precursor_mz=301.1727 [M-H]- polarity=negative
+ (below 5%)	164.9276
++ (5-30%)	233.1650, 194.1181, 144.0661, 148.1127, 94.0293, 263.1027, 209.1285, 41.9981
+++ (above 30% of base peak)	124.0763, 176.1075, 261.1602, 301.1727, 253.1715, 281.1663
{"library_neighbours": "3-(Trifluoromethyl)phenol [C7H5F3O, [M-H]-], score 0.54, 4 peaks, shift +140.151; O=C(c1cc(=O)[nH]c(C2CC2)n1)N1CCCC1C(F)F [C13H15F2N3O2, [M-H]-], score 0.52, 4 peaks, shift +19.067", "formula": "C15H24F2N2O2", "smiles": "CC(C)NC(=O)C1CCCC(NC(=O)C2C(C)C2(F)F)C1", "instrument": "Orbitrap ID-X", "collision_energy": "20% (normalized)"}
